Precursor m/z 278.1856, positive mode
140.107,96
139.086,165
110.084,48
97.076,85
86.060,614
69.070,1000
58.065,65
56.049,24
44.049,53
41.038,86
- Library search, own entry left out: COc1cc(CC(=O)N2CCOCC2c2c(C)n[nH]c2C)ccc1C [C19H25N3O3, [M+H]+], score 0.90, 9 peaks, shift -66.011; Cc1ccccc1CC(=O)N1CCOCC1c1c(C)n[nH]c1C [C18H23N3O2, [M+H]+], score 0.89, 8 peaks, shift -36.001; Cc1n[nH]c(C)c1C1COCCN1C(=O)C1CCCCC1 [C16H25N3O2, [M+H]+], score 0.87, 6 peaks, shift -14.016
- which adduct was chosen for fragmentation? [M+H]+
- What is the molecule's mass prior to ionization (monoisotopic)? 277.1790
- What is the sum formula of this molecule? C15H23N3O2
- Structure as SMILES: Cc1n[nH]c(C)c1C1COCCN1C(=O)C1CCCC1
- Instrument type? Orbitrap ID-X
- Collision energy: NCE 60
